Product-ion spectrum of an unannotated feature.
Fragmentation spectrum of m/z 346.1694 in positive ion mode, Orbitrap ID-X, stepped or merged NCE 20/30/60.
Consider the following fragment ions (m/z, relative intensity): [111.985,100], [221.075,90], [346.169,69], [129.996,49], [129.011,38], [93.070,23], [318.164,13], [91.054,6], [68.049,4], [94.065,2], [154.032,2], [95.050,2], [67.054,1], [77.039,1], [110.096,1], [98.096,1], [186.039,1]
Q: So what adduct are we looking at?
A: [M+H]+
Q: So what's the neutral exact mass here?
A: 345.1623
Q: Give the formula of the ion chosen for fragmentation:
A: C17H24N5OS+
Q: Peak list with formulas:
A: 221.075 C11H13N2OS+, 129.011 C4H5N2OS+, 111.985 C4H2NOS+, 93.070 C7H9+, 91.054 C7H7+, 68.049 C4H6N+
Q: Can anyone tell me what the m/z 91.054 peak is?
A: C7H7+
Q: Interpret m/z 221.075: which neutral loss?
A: C6H11N3
Q: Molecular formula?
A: C17H23N5OS
Q: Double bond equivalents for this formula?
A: 9
Q: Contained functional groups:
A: amide, piperidine, pyrrolidine, thiazole
Q: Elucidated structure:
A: c1(C(C)(C)C)cn(C2CC3CCC(C2)N3C(=O)c2cscn2)nn1
